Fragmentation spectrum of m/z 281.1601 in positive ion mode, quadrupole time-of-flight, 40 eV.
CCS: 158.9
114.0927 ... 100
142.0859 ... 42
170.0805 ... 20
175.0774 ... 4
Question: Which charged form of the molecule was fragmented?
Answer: [M+H]+
Question: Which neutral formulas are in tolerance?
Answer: C13H20N4O3 (-2.6 ppm), C11H19F3N4O (+6.2 ppm), C9H24N6S2 (+8.7 ppm); 13 CHNOPSFCl formulas within 10 ppm
Question: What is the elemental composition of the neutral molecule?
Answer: C13H20N4O3
Question: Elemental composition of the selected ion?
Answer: C13H21N4O3+
Question: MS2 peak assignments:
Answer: 170.0805 C8H12NO3+, 142.0859 C7H12NO2+, 114.0927 C6H12NO+
Question: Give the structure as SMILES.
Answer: CN(C(=O)CN1CCCCC(O)C1=O)c1ccn(C)n1
